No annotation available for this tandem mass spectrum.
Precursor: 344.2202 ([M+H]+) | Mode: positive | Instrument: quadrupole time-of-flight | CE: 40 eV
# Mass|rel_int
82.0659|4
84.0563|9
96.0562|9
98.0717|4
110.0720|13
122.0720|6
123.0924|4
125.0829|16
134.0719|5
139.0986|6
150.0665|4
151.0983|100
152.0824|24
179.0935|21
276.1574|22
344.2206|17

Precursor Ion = C17H26N7O+
Fragments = 276.1574 C12H18N7O+, 152.0824 C7H10N3O+, 151.0983 C7H11N4+
Formula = C17H25N7O
Smiles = Cc1c(NC(=O)C2Cn3c(C)nnc3CN2C)cnn1C1CCCC1
